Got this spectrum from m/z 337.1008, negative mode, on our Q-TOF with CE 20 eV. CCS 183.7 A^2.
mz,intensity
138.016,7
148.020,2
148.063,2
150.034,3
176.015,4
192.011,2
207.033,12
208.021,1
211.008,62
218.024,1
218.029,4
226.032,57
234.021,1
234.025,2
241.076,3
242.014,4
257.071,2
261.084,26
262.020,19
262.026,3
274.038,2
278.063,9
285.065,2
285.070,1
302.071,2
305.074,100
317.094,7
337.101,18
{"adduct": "[M-H]-", "candidate_formulas": "C16H16F2N2O4 (+0.8 ppm), C13H17F3N2O5 (-2.6 ppm), C15H18N2O7 (-9.8 ppm); 82 CHNOPSFCl formulas within 10 ppm", "formula": "C16H16F2N2O4", "fragments": "305.074 C15H11F2N2O3-; 278.063 C14H10F2NO3-; 262.020 C12H4F2N2O3-; 261.084 C14H11F2N2O-; 226.032 C10H6F2NO3-; 211.008 C9H3F2NO3-; 207.033 C10H6FNO3-; 138.016 C7H2F2N-", "rdbe": "9", "smiles": "COC(=O)C(NC(=O)c1cc(C(C)C)no1)c1ccc(F)cc1F"}
